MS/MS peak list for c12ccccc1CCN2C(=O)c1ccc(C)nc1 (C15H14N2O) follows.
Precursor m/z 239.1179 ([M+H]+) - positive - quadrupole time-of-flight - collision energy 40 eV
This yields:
mz,intensity,formula
77.0392,3,C6H5+
78.0348,5,C5H4N+
91.0550,3,C7H7+
92.0506,15,C6H6N+
93.0583,40,C6H7N+
94.0658,54,C6H8N+
118.0660,13,C8H8N+
120.0454,3,C7H6NO+
122.0609,100,C7H8NO+
128.0503,13,C9H6N+
198.0826,4,
224.0948,11,C14H12N2O+
237.1034,5,
239.1189,4,C15H15N2O+
